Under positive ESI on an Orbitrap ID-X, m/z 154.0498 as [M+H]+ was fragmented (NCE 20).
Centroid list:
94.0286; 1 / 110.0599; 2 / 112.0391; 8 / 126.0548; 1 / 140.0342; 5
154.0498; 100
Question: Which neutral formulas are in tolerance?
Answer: C7H7NO3 (-0.5 ppm), C5H9F2NS (+1.0 ppm)
Question: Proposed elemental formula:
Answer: C7H7NO3
Question: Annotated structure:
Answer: Cn1c(C(=O)O)cccc1=O
